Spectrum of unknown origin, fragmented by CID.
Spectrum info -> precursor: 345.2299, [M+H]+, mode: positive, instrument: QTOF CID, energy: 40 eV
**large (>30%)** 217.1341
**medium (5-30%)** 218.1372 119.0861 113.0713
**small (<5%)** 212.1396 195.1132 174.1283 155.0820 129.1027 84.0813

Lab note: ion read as [M+H]+, so M = 345.2299 - 1.0073 = 344.2226 Da.
Candidate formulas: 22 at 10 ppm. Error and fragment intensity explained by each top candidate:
C19H28N4O2 +4.1 ppm, 91%
C9H26F2N10O2 +5.2 ppm, 71%
C12H25FN10O +8.5 ppm, 89%
Coverage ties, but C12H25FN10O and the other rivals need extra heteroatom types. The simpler C19H28N4O2 is right (+4.1 ppm; RDBE 8).
Fragment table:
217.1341 C13H17N2O+, loss of C6H12N2O
129.1027 C6H13N2O+, loss of C13H16N2O
119.0861 C9H11+, loss of C10H18N4O2
113.0713 C5H9N2O+, loss of C14H20N2O
84.0813 C5H10N+, loss of C14H19N3O2
Final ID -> O=C(NCCCN1CCc2ccccc2C1)NC1CCCCNC1=O | C19H28N4O2
